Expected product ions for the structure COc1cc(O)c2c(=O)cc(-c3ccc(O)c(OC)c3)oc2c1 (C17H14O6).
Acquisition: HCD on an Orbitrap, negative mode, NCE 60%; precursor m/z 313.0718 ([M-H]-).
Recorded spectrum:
strong (>30%): 255.029 297.039
medium (5-30%): 269.044 283.024
weak (<5%): 268.037 281.044
